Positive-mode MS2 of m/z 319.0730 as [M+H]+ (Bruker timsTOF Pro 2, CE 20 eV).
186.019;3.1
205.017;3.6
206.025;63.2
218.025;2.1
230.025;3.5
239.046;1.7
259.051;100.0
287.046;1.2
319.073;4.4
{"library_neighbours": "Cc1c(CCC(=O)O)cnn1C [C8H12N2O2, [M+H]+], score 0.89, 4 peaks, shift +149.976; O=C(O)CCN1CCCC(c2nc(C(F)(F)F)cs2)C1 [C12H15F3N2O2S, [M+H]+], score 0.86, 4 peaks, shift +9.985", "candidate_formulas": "C9H19ClN2O6S (+1.5 ppm), C13H13F3N2O2S (+2.3 ppm), C15H12ClFN4O (-8.3 ppm); 81 CHNOPSFCl formulas within 10 ppm", "formula": "C13H13F3N2O2S", "precursor_ion": "C13H14F3N2O2S+", "fragments": "259.051 C11H10F3N2S+; 230.025 C10H7F3NS+; 206.025 C8H7F3NS+; 205.017 C8H6F3NS+; 186.019 C8H6F2NS+", "smiles": "COCC(=O)Nc1cc(C(F)(F)F)ccc1SCCC#N"}
